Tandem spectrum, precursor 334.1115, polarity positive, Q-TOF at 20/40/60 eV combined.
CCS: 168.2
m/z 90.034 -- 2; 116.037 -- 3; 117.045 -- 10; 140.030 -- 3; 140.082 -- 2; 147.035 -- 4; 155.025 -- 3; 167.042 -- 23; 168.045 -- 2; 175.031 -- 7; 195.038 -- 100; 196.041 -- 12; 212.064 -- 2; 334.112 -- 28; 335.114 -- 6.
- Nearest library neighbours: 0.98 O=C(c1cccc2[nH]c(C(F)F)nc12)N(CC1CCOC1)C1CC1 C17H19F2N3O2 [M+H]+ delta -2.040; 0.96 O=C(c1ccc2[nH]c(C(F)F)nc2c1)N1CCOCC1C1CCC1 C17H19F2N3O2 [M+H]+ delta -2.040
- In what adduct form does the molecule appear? [M+H]+
- Neutral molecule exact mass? 333.1037
- Which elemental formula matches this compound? C15H13F2N5O2
- Precursor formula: C15H14F2N5O2+
- Can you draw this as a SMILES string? O=C1CCC(c2noc(-c3cccc4[nH]c(C(F)F)nc34)n2)CN1
